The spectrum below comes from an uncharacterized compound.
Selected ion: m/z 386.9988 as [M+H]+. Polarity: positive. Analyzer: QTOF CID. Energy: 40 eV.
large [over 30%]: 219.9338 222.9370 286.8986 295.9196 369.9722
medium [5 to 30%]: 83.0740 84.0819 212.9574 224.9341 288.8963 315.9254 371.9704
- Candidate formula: C12H14BrF3N2O2S
- Enter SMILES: NCC1CCCN1S(=O)(=O)c1ccc(Br)cc1C(F)(F)F
- Name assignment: 1-{1-[4-bromo-2-(trifluoromethyl)benzenesulfonyl]pyrrolidin-2-yl}methanamine
